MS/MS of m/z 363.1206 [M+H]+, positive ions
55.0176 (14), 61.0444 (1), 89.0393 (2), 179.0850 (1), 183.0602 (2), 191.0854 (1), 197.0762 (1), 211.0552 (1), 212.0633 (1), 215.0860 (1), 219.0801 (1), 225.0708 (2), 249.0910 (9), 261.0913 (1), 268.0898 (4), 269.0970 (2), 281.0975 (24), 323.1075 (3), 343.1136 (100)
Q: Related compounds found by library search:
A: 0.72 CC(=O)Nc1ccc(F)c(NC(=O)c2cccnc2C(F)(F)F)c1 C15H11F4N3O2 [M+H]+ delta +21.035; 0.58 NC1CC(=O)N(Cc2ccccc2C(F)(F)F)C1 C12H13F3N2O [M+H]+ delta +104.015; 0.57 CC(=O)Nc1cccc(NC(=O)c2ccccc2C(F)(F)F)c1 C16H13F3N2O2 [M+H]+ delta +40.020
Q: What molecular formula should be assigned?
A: C20H17F3O3
Q: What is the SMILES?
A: O=C1CCCC2=C1C(c1ccccc1C(F)(F)F)C1=C(CCCC1=O)O2
Q: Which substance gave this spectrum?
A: 9-[2-(trifluoromethyl)phenyl]-3,4,5,6,7,9-hexahydro-1H-xanthene-1,8(2H)-dione
Q: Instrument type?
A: Orbitrap ID-X
Q: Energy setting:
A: NCE 15/20/60 merged
